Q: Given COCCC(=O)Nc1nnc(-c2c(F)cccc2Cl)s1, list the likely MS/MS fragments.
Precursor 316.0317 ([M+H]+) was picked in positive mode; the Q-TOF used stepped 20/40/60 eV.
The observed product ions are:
**+++ (> 30 %)** 229.996, 316.033
**++ (5–30 %)** 75.002, 154.994, 156.002, 187.974
**+ (≤ 5 %)** 144.002, 171.013, 212.969, 241.996
